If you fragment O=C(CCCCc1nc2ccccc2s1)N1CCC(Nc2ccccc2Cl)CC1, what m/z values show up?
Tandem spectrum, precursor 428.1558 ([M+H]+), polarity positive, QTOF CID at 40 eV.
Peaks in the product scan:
218.064  100.0 = C12H12NOS+;
190.069  39.4 = C11H12NS+;
148.022  3.2 = C8H6NS+;
84.081  10.3 = C5H10N+
